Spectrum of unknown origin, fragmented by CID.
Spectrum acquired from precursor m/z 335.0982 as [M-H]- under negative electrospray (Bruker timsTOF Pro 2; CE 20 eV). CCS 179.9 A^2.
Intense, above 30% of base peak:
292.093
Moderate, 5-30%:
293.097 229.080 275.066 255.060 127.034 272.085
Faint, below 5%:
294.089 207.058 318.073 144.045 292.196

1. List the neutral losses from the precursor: H3N (ammonia) to 318.073; CHNO (isocyanic acid) to 292.093
2. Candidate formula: C15H17FN4O2S
3. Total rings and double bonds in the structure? 9
4. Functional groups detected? amide, urea, benzene ring, thiazole, aryl fluoride
5. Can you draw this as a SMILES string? Cc1nc(NC(=O)CC(NC(N)=O)c2ccccc2F)sc1C
